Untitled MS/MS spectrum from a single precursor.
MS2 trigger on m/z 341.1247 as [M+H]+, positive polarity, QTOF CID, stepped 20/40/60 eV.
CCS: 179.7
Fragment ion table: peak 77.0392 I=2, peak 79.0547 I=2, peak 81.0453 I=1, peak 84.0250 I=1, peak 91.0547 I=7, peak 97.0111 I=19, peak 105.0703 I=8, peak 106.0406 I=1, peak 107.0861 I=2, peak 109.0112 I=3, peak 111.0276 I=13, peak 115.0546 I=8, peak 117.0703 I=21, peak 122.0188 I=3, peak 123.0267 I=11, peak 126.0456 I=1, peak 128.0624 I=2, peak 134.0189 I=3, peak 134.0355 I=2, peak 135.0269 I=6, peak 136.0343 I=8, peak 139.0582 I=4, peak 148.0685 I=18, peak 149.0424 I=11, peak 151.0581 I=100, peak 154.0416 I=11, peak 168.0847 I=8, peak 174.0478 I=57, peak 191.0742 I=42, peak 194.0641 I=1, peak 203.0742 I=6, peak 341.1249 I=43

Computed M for [M+H]+: 341.1247 - 1.0073 = 340.1174
Mass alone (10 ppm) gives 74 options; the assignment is C15H18F2N4OS, error +1.4 ppm, RDBE 8.
Taking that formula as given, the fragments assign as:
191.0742 C6H9F2N4O+, loss of C9H10S
174.0478 C6H6F2N3O+, loss of C9H13NS
151.0581 C9H11S+, loss of C6H8F2N4O
148.0685 C5H8F2N3+, loss of C10H11NOS
97.0111 C5H5S+, loss of C10H14F2N4O
Conclusion: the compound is CCC1c2ccsc2CCN1C(=O)Nc1ccn(CC(F)F)n1, formula C15H18F2N4OS.
